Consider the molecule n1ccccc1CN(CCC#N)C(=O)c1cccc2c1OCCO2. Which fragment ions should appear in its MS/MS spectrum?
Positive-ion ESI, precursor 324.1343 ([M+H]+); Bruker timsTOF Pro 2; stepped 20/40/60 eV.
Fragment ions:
77.0385 / 4 = C6H5+; 79.0542 / 3 = C6H7+; 107.0132 / 17 = C6H3O2+; 107.0497 / 4 = C7H7O+; 135.0445 / 3 = C8H7O2+; 163.0397 / 100 = C9H7O3+; 324.1349 / 7 = C18H18N3O3+
Collision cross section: 171.6
